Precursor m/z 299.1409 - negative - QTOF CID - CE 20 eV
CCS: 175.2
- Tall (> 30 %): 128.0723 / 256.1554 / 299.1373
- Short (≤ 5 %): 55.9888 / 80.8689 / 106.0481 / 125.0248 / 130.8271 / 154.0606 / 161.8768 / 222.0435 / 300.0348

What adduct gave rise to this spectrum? [M-H]-. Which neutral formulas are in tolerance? C17H20N2O3 (+2.6 ppm), C16H25ClO3 (-3.5 ppm), C13H26ClFO4 (-7.3 ppm), C10H17FN8O2 (+7.8 ppm), C14H24N2O3S (-8.6 ppm); 32 CHNOPSFCl formulas within 10 ppm. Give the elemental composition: C17H20N2O3. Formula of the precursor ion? C17H19N2O3-. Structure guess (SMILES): Cc1cccc2c(CC(=O)N3CCCC(C(=O)O)C3)c[nH]c12.
